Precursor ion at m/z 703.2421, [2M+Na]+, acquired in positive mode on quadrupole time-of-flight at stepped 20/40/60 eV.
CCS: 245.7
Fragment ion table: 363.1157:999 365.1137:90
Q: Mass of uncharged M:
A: 340.1257
Q: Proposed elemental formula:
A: C16H21FN2O3S
Q: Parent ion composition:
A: C32H42F2N4NaO6S2+
